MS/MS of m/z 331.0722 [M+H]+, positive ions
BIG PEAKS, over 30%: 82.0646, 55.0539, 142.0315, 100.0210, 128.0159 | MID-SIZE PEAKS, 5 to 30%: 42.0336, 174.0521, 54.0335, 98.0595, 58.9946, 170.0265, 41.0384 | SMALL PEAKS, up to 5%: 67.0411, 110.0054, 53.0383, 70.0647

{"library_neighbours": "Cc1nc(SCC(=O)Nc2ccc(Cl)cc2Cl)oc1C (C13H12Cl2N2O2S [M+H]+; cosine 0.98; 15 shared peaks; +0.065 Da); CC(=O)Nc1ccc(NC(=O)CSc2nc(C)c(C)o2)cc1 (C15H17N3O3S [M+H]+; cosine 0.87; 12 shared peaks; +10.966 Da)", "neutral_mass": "330.0650", "formula": "C14H13F3N2O2S", "precursor_ion": "C14H14F3N2O2S+", "fragments": "142.0315 C6H8NOS+, 128.0159 C5H6NOS+, 42.0336 C2H4N+", "rdbe": "8", "smiles": "Cc1nc(SCC(=O)Nc2cccc(C(F)(F)F)c2)oc1C", "name": "2-[(4,5-dimethyl-1,3-oxazol-2-yl)sulfanyl]-N-[3-(trifluoromethyl)phenyl]acetamide", "instrument": "Orbitrap ID-X", "collision_energy": "NCE 60"}
